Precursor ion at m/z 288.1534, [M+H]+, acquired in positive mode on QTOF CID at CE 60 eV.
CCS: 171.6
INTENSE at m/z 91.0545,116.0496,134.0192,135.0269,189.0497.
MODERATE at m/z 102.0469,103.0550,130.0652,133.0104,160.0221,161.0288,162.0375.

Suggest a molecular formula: C16H21N3S. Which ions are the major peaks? 189.0497 C10H9N2S+; 160.0221 C9H6NS+; 91.0545 C7H7+. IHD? 8. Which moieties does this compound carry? primary amine, benzene ring, piperidine, thiazole. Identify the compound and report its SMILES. NCCC1CCN(c2ncc(-c3ccccc3)s2)CC1.
